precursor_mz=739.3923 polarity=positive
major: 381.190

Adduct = [2M+Na]+
Neutral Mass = 358.2005
Formula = C19H26N4O3
Instrument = Bruker timsTOF Pro 2
Collision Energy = 40 eV
Ccs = 271.4
